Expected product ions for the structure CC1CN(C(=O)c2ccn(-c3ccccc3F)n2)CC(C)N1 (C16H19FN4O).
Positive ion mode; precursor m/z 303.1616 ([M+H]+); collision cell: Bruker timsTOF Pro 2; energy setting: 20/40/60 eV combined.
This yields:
strong (>30%): 189.0474 [C10H6FN2O+] 246.1044 [C13H13FN3O+] 303.1625 [C16H20FN4O+]
medium (5-30%): 107.0298 134.0407 141.0455 160.0442 [C9H5FN2+] 188.0628 [C10H7FN3+]
weak (<5%): 95.0298 [C6H4F+] 114.0345 285.1511 [C16H18FN4+] 286.1376 [C16H17FN3O+]
CCS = 172.3
